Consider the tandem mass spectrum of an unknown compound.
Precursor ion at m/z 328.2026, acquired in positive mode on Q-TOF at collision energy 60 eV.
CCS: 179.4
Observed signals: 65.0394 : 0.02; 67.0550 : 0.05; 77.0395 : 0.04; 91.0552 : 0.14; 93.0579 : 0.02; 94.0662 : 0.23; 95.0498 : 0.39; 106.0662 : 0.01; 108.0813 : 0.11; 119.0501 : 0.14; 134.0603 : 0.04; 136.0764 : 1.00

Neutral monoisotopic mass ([M+H]+): 328.2026 - 1.0073 = 327.1953 Da
Mass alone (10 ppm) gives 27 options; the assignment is C19H25N3O2, error +2.0 ppm, RDBE 9.
With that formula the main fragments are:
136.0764 C8H10NO+, loss of C11H16N2O
134.0603 C8H8NO+, loss of C11H18N2O
119.0501 C8H7O+, loss of C11H19N3O
108.0813 C7H10N+, loss of C12H16N2O2
95.0498 C6H7O+, loss of C13H19N3O
94.0662 C6H8N+, loss of C13H18N2O2
91.0552 C7H7+, loss of C12H19N3O2; benzyl/tropylium
77.0395 C6H5+, loss of C13H21N3O2; phenyl
67.0550 C5H7+, loss of C14H19N3O2
Q: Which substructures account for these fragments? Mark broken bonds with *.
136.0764 *C1CCCc2oc(C)nc21
134.0603 *C1CCCc2oc(C)nc21
119.0501 *Cc1cccc(C(*)=O)c1
108.0813 *NCc1cccc(*)c1
The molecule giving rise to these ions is CCCNC(=O)c1cccc(CNC2CCCc3oc(C)nc32)c1 (C19H25N3O2).
